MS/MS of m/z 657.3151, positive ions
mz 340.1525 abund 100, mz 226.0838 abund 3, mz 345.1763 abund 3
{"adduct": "[2M+Na]+", "formula": "C18H23NO4", "smiles": "C1(OC(C(=O)N2CCC(C(=O)O)C2)c2ccccc2)CCCC1", "instrument": "Bruker timsTOF Pro 2", "collision_energy": "40 eV", "ccs": "258.2"}
